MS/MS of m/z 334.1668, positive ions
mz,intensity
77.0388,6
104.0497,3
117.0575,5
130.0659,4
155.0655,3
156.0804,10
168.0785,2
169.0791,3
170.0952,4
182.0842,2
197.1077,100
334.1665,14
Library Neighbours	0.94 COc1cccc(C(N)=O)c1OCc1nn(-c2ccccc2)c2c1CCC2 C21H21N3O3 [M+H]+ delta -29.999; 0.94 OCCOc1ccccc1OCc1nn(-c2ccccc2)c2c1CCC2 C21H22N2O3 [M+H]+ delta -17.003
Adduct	[M+H]+
Candidate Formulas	C19H19N5O (+1.7 ppm), C15H27NO5S (-4.4 ppm), C10H26Cl2FN7 (-4.7 ppm), C12H24N5O4P (+8.8 ppm); 36 CHNOPSFCl formulas within 10 ppm
Formula	C19H19N5O
Smiles	Cc1cc(C(=O)NCc2nn(-c3ccccc3)c3c2CCC3)ncn1
Instrument	Bruker timsTOF Pro 2
Collision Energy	20/40/60 eV combined
Ccs	184.8
